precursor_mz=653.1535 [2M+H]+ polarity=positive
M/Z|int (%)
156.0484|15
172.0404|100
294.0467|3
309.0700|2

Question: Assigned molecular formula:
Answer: C17H14N2O3S
Question: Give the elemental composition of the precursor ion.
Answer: C34H29N4O6S2+
Question: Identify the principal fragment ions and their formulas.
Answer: 172.0404 C10H6NO2+, 156.0484 C7H10NOS+
Question: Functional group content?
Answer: amide; benzene ring; pyridine
Question: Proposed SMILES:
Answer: CS(=O)c1cccc(NC(=O)c2c[nH]c3ccccc3c2=O)c1
Question: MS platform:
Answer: Bruker timsTOF Pro 2
Question: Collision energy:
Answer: 60 eV
Question: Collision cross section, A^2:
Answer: 248.5
